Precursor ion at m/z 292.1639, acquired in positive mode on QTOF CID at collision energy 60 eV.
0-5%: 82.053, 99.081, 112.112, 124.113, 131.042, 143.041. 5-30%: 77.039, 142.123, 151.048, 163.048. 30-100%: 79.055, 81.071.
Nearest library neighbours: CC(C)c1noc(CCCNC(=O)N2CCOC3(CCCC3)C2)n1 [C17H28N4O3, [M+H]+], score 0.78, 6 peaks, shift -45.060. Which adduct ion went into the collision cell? [M+H]+. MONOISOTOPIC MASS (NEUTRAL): 291.1558. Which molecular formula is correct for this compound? C13H20F3N3O. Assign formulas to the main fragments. 151.048 C5H6F3N2+; 142.123 C8H16NO+; 81.071 C6H9+. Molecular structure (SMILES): CN(Cc1nccn1CC(F)(F)F)C1CCCCC1O.
